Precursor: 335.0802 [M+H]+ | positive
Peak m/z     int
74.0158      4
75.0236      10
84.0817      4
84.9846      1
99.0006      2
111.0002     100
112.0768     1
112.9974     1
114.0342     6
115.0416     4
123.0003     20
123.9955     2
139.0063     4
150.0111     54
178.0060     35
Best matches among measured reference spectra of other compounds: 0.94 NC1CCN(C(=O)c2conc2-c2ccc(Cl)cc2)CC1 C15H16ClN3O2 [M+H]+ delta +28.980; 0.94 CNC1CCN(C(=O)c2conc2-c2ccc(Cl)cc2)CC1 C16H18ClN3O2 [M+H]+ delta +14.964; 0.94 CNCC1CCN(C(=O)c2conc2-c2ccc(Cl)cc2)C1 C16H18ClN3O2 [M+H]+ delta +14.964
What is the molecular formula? C16H15ClN2O4
From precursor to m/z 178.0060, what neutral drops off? C7H11NO3
Which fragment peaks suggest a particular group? 84.0817 = tetrahydropyridinium (piperidine type)
IHD? 10
Output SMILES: O=C(O)C1CCCN(C(=O)c2cc(-c3cccc(Cl)c3)no2)C1
Instrument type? Bruker timsTOF Pro 2
CE: 60 eV
Collision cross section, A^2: 179.7
